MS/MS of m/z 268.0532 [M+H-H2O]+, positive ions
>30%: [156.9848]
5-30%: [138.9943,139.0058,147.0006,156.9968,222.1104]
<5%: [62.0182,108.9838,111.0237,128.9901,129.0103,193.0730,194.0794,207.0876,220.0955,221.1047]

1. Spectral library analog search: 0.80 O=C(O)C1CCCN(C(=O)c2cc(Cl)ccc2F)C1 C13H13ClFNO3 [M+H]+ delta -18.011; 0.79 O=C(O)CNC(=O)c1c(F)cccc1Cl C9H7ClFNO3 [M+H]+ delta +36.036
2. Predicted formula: C13H13ClFNO3
3. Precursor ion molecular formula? C13H12ClFNO2+
4. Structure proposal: O=C(O)C1CCCN(C(=O)c2c(F)cccc2Cl)C1
5. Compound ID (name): 1-(2-chloro-6-fluorobenzoyl)piperidine-3-carboxylic acid
6. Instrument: Orbitrap ID-X
7. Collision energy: 60% (normalized)
